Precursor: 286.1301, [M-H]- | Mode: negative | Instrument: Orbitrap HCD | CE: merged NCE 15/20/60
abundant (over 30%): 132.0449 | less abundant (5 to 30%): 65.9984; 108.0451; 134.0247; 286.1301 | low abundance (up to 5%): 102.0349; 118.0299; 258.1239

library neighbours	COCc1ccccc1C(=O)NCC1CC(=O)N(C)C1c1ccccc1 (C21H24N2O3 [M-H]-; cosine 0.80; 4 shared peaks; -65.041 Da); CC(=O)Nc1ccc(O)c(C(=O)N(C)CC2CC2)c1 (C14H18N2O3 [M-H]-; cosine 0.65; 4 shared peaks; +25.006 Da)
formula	C14H17N5O2
fragments	258.1239 C14H16N3O2-, 134.0247 C7H4NO2-, 108.0451 C6H6NO-
smiles	Oc1ccccc1NC(=O)c1cn(C2CCNCC2)nn1
